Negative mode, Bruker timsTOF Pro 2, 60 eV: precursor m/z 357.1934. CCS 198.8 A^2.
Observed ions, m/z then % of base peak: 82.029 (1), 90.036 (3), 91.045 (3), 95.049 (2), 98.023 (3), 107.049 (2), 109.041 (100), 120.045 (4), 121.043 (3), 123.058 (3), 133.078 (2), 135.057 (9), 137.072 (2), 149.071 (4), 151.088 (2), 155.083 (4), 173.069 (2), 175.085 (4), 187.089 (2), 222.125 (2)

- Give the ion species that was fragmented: [M-H]-
- Neutral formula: C19H26N4O3
- Identify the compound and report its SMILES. CC(C)n1cccc1C(=O)NCC1CC(c2nc(C3CC3)no2)CC1O
